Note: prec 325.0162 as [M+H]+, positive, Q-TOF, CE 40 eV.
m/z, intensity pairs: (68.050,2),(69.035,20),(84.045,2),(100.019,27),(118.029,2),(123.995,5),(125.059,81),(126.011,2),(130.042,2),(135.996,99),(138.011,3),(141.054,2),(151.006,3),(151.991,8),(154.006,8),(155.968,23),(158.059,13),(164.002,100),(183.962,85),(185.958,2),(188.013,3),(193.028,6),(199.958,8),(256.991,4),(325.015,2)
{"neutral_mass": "324.0084", "fragments": "183.962 C7H3ClNOS+; 155.968 C6H3ClNS+; 100.019 C7H2N+", "formula": "C12H9ClN4O3S", "rdbe": "10", "smiles": "N#Cc1ccc(S(=O)(=O)Nc2noc(C3CC3)n2)c(Cl)c1"}
